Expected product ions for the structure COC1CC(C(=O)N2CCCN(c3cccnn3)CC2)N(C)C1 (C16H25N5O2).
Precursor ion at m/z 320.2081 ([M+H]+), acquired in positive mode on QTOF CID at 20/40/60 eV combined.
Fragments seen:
LARGE, 30-100%: 82.065 [C5H8N+], 114.092 [C6H12NO+], 320.209 [C16H26N5O2+] | MEDIUM, 5-30%: 67.042 [C4H5N+] | SMALL, 0-5%: 179.129 [C9H15N4+]
Ion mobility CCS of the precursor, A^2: 168.2
